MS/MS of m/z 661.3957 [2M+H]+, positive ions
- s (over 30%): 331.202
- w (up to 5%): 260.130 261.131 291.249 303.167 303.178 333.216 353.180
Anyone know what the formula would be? C19H26N2O3. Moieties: amide; methoxy; tertiary amine; benzene ring; pyrrolidine. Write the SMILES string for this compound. COc1ccc2c(c1)CC(C(=O)N1CCC(N3CCCC3)C1)CO2. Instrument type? Bruker timsTOF Pro 2. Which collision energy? 40 eV. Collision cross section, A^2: 241.6.
